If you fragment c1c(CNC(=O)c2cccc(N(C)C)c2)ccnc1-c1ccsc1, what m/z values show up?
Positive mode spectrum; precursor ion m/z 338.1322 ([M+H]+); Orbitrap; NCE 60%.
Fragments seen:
(42.034,10) "C2H4N+"
(79.054,10) "C6H7+"
(106.065,5) "C7H8N+"
(107.073,13) "C7H9N+"
(120.081,100) "C8H10N+"
(122.096,6) "C8H12N+"
(134.060,5) "C8H8NO+"
(138.091,13)
(148.076,56) "C9H10NO+"
(162.037,19) "C9H8NS+"
(174.037,6) "C10H8NS+"
(175.045,7) "C10H9NS+"
(189.048,14) "C10H9N2S+"
(190.056,10) "C10H10N2S+"
(322.101,18) "C18H16N3OS+"
(338.132,9) "C19H20N3OS+"
